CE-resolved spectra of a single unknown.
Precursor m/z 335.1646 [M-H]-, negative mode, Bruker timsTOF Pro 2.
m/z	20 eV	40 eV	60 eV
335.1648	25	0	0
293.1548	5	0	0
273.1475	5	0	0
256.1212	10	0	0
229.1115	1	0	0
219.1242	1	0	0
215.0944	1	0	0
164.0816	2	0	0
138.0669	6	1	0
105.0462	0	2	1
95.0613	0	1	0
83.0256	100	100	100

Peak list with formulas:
83.0256 C3H3N2O-
Formula:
C15H21FN6O2
Connectivity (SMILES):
CCc1cc(C(=O)NCC2CC(F)CN2Cc2noc(C)n2)[nH]n1
